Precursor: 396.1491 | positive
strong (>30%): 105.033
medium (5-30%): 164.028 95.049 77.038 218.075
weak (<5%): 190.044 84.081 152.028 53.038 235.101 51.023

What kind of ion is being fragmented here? [M+H]+
Possible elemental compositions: C21H27Cl2NO2 (-0.2 ppm), C12H29Cl2FN5O2P (-0.4 ppm), C20H21N5O2S (+0.6 ppm), C17H19F2N5O4 (+3.3 ppm), C17H20ClF2N7 (-4.7 ppm); 63 CHNOPSFCl formulas within 5 ppm
Predicted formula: C20H21N5O2S
Which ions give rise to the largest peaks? 164.028 C7H6N3S+, 105.033 C7H5O+, 95.049 C6H7O+
Going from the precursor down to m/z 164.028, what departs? C13H16N2O2
Which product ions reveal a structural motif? 105.033 = benzoyl, 84.081 = tetrahydropyridinium (piperidine type), 77.038 = phenyl
Which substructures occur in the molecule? amide; benzene ring; pyridine; piperidine; thiazole
Proposed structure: O=C(CNC(=O)c1ccccc1)NC1CCN(c2nc3cccnc3s2)CC1
MS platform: Orbitrap ID-X
CE: NCE 60
